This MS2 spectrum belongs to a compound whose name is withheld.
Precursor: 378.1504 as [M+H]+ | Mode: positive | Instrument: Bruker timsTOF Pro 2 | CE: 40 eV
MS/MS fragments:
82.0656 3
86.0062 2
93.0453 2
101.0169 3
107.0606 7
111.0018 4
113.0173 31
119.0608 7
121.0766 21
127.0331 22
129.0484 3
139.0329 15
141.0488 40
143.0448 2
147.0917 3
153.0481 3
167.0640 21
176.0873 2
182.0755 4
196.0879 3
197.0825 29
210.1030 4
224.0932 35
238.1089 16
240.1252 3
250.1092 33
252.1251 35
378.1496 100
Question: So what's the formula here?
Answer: C19H19N7S
Question: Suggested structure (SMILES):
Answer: c1ccc(-c2nnc3ccc(N4CCCN(c5nccs5)CC4)nn23)cc1
